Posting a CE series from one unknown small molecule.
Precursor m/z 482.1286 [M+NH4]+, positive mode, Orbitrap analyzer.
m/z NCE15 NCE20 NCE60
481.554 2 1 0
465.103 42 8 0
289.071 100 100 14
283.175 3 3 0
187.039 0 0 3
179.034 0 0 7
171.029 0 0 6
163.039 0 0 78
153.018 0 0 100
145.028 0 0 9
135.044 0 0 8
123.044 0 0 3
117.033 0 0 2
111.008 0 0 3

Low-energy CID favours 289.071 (C15H13O6+), whereas high-energy CID favours 153.018 (C7H5O4+).
Fragments: 465.103 C21H21O12+; 289.071 C15H13O6+; 163.039 C9H7O3+; 153.018 C7H5O4+
Formula: C21H20O12
Np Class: Shikimates and Phenylpropanoids; Flavonoids; Flavanones
Name: Eriodictyol 7-O-glucuronide
Smiles: O=C1CC(c2ccc(O)c(O)c2)Oc2cc(OC3OC(C(=O)O)C(O)C(O)C3O)cc(O)c21
